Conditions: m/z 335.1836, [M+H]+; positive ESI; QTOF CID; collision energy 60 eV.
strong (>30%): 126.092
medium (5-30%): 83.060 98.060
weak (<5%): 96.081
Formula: C15H22N6O3
Smiles: CCN1CCOC(CNC(=O)c2nonc2C)C1c1nccn1C
